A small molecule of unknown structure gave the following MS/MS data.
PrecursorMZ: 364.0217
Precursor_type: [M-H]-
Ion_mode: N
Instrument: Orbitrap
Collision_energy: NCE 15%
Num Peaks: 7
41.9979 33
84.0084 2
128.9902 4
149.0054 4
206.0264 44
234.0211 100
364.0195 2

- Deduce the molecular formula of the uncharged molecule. C17H13ClFNO3S
- Structure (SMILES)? O=C(NCC(O)c1ccc(-c2ccsc2)o1)c1c(F)cccc1Cl
